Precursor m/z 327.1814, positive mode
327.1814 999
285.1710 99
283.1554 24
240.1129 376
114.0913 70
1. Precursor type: [M+H]+
2. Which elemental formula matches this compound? C18H22N4O2
3. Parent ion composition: C18H23N4O2+
4. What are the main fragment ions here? 285.1710 C16H21N4O+; 240.1129 C14H14N3O+; 114.0913 C6H12NO+
5. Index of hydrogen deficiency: 10
6. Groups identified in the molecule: ketone, tertiary amine, benzene ring, morpholine, imidazole, pyrazole
7. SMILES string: CC(=O)c1c(C)nn2c3ccccc3n(CCN3CCOCC3)c12
8. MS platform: Orbitrap ID-X
9. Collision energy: 20% (normalized)
